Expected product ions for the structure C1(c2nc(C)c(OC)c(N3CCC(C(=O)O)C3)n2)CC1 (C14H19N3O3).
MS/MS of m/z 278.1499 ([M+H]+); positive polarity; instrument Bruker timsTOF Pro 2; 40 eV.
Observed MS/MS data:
30-100%: m/z 218.1294 [C12H16N3O+]
5-30%: m/z 149.0714 [C8H9N2O+], 150.0794 [C8H10N2O+], 176.0825 [C9H10N3O+], 189.0901, 190.0975 [C10H12N3O+], 191.1057, 263.1263 [C13H17N3O3+], 278.1506 [C14H20N3O3+]
0-5%: m/z 135.0560 [C7H7N2O+], 164.0948 [C9H12N2O+], 175.0870 [C10H11N2O+]
CCS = 163.7
